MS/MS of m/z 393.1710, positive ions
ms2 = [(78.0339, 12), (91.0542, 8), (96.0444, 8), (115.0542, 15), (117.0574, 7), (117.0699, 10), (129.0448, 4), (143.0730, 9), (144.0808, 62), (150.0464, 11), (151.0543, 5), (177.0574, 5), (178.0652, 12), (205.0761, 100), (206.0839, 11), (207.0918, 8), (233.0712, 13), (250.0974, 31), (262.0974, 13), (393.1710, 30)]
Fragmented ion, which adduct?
[M+H]+
Computed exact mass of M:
392.1637
What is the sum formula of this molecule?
C25H20N4O
Ring/double-bond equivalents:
18
Likely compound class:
Quinolines and derivatives / Quinoline carboxamides
Which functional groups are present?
amide, benzene ring, pyridine, indole
Structure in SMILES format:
O=C(NCCc1c[nH]c2ccccc12)c1cc(-c2ccccn2)nc2ccccc12
Instrument:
Orbitrap ID-X, MSn scans merged into one pseudo-MS2
Collision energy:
NCE 20/40/45/60 merged
